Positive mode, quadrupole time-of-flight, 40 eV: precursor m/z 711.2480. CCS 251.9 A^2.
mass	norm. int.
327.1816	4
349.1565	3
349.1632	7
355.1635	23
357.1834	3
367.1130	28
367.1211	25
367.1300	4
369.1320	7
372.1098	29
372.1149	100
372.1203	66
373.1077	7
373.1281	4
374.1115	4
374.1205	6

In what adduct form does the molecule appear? [2M+Na]+
Which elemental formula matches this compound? C17H17FN4O3
